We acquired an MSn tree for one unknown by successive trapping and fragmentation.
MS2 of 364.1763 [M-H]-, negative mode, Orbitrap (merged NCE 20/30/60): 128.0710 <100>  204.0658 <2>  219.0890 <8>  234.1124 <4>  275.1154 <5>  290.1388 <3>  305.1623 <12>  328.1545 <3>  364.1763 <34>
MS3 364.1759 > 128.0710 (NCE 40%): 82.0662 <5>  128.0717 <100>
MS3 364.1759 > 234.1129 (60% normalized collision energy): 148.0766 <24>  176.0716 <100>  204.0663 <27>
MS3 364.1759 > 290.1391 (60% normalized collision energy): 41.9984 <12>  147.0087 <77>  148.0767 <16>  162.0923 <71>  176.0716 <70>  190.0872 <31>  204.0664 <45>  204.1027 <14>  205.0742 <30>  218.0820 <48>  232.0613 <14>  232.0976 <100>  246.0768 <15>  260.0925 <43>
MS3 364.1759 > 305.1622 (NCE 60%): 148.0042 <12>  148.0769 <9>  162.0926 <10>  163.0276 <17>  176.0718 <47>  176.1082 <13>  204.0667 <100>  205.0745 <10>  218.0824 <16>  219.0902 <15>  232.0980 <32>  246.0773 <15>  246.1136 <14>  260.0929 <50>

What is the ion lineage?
C19H26NO6- -(C13H16O4)-> C6H10NO2-
C19H26NO6- -(C6H10O3)-> C13H16NO3-
C19H26NO6- -(C3H6O2)-> C16H20NO4-
C19H26NO6- -(C2H3O2)-> C17H23NO4-
- Determine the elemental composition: C19H27NO6
- Translate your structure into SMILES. CCC(C(=O)N1CCCCC1C(=O)O)c1cc(OC)c(OC)c(OC)c1
